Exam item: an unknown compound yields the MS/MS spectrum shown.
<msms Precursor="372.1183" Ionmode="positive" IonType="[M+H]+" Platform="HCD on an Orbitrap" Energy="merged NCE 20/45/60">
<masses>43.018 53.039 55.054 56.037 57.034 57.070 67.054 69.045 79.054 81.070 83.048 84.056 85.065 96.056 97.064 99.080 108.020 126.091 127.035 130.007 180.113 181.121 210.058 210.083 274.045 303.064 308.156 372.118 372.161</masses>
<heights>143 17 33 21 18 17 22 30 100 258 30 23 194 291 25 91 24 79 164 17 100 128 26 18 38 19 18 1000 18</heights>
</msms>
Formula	C16H19F2N3O3S
Groups	aniline nitrogen; sulfonamide; benzene ring; pyrazole; aryl fluoride
Smiles	O=S(=O)(Cc1cc(F)ccc1F)Nc1cnn(CC2CCCCO2)c1
